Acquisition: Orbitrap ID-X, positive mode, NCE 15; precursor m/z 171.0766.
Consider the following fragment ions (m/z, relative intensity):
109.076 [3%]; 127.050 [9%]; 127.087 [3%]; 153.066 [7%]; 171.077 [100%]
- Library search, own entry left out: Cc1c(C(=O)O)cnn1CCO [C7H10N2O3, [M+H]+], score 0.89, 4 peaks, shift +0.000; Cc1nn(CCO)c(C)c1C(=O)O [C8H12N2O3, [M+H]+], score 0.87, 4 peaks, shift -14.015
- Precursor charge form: [M+H]+
- Molecular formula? C7H10N2O3
- Major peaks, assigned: 153.066 C7H9N2O2+, 127.050 C5H7N2O2+
